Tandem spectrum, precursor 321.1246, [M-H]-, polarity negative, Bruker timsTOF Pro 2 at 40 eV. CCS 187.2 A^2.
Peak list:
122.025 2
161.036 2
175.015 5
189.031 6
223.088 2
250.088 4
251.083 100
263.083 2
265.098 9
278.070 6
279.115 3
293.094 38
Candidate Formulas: C19H18N2O3 (+0.4 ppm), C17H20F2N2S (+1.1 ppm), C11H22F4N2O2S (-6.0 ppm), C17H17F3N2O (+8.0 ppm); 48 CHNOPSFCl formulas within 10 ppm
Formula: C19H18N2O3
Fragments: 293.094 C17H13N2O3-, 265.098 C16H13N2O2-, 251.083 C15H11N2O2-
Smiles: O=C1COc2cc(NC(=O)c3ccc(C4CCC4)cc3)ccc2N1
